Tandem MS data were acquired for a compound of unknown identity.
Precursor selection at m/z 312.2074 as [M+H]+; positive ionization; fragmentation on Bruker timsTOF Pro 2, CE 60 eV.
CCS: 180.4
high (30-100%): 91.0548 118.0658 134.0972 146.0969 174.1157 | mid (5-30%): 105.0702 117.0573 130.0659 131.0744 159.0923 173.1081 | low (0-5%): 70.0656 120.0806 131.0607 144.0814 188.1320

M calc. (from [M+H]+): 312.2074 - 1.0073 = 311.2001 Da
Mass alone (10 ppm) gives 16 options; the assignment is C19H25N3O, error +1.2 ppm, RDBE 9.
Main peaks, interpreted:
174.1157 C11H14N2+, loss of C8H12NO
159.0923 C10H11N2+, loss of C9H15NO
146.0969 C10H12N+, loss of C9H14N2O
134.0972 C9H12N+, loss of C10H14N2O
131.0744 C9H9N+, loss of C10H17N2O
118.0658 C8H8N+, loss of C11H18N2O
91.0548 C7H7+, loss of C12H19N3O
Substructures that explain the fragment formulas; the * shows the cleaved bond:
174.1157 *N1CCN(c2cccc(C)c2)CC1
159.0923 *c1cccc(N2CCN(*)CC2)c1
91.0548 *c1cccc(C)c1
The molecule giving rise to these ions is Cc1cccc(N2CCN(Cc3noc4c3CCCC4)CC2)c1 (C19H25N3O).
